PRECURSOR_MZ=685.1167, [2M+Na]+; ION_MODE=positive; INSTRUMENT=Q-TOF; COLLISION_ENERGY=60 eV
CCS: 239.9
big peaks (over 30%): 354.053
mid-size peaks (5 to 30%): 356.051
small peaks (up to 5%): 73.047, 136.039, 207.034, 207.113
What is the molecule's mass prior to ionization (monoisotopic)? 331.0627
Q: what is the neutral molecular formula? C15H13N3O4S
Moieties: amide; sulfone; benzene ring; furan; pyrazole
Q: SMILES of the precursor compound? S(C)(=O)(=O)c1ccccc1-n1cc(NC(=O)c2ccoc2)cn1
